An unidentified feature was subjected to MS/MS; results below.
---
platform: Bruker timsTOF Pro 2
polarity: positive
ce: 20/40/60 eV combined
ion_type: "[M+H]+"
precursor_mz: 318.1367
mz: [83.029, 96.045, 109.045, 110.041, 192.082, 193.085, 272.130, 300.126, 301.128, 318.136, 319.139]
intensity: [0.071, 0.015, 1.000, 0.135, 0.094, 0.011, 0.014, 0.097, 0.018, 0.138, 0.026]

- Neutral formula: C15H16FN5O2
- SMILES: Cn1ncc(C(=O)NC2CCN(Cc3ccc(F)cc3)C2=O)n1
- So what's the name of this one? N-{1-[(4-fluorophenyl)methyl]-2-oxopyrrolidin-3-yl}-2-methyl-2H-1,2,3-triazole-4-carboxamide
